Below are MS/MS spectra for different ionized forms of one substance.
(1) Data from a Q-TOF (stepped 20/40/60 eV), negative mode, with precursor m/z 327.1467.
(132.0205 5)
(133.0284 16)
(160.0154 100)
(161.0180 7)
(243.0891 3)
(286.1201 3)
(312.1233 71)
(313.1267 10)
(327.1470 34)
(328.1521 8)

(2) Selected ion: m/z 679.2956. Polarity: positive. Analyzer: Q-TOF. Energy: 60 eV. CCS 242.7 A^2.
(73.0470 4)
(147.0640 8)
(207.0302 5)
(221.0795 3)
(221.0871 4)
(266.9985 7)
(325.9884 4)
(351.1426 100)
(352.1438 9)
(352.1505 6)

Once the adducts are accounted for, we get 328.1540 from 327.1467 as [M-H]-, 328.1532 from 679.2956 as [2M+Na]+.
Question: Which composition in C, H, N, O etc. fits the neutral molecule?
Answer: C17H20N4O3
Question: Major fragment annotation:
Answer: from the [2M+Na]+ precursor, 351.1426 C17H20N4NaO3+; 221.0795 C11H10N4Na+
Question: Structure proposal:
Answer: Cc1noc2ncc(NC(=O)C3CCCN(C(=O)C4CC4)C3)cc12
